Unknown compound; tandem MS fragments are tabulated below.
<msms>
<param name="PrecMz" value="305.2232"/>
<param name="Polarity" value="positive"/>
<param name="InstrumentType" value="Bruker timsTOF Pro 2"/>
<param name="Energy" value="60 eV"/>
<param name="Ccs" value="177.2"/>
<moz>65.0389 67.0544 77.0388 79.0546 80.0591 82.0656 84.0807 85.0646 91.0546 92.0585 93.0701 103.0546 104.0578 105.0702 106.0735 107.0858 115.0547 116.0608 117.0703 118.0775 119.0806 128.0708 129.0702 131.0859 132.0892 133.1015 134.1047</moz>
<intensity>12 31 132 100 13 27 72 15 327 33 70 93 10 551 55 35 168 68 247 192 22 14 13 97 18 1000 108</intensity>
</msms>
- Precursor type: [M+H]+
- Formula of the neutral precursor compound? C18H28N2O2
- Can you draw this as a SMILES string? CCOCC1CCN(C(=O)NCc2c(C)cc(C)cc2C)C1
- Compound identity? 3-(ethoxymethyl)-N-[(2,4,6-trimethylphenyl)methyl]pyrrolidine-1-carboxamide
